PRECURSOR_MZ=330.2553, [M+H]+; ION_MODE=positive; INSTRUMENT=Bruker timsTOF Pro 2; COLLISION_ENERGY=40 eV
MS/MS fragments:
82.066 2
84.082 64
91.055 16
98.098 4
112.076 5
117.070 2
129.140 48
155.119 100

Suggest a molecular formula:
C20H31N3O
What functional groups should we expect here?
tertiary amine; urea; benzene ring; pyrrolidine
Which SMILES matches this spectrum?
CN(C)CC1CCN(C(=O)NC2CCCC2Cc2ccccc2)C1
What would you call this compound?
N-(2-benzylcyclopentyl)-3-[(dimethylamino)methyl]pyrrolidine-1-carboxamide
